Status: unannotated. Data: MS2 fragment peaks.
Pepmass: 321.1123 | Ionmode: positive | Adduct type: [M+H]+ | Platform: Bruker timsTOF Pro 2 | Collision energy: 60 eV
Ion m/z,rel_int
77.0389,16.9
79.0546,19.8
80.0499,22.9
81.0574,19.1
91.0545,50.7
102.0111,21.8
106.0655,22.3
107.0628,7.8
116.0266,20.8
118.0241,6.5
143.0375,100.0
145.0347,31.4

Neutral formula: C15H17ClN4O2
Give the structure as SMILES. Cc1nn(CC(=O)NC(C(N)=O)c2ccccc2)c(C)c1Cl
